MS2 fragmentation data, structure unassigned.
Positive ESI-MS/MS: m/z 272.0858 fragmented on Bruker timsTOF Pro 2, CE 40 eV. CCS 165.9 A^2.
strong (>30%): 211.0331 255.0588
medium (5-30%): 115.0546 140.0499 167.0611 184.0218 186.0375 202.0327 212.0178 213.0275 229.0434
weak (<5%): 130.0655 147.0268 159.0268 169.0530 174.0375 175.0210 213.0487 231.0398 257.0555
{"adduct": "[M+H]+", "formula": "C14H13N3OS", "smiles": "NCCn1cnc2scc(-c3ccccc3)c2c1=O"}
